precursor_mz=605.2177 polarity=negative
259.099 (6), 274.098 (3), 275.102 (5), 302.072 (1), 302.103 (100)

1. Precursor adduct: [2M-H]-
2. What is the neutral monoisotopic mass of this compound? 303.1120
3. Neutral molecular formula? C17H13N5O
4. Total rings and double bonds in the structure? 14
5. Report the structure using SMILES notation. c1(-c2nnc[nH]2)cccc(NC(=O)c2cccc3cc[nH]c23)c1
6. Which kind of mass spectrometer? Bruker timsTOF Pro 2
7. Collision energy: 60 eV
8. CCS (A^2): 241.1
